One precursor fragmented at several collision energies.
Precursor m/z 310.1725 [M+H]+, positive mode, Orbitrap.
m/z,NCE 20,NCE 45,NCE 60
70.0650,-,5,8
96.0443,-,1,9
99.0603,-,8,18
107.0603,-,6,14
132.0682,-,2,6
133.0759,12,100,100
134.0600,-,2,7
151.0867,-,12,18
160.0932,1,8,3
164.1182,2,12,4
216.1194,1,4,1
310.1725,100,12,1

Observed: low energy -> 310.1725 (C16H22F2N3O+) base peak; high energy -> 133.0759 (C8H9N2+) base peak.
{"fragments": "164.1182 C9H14N3+, 151.0867 C8H11N2O+, 133.0759 C8H9N2+, 107.0603 C6H7N2+, 99.0603 C6H8F+", "formula": "C16H21F2N3O", "smiles": "CN(C(=O)C1CCC(F)(F)CC1)C1CN(c2ccccn2)C1"}
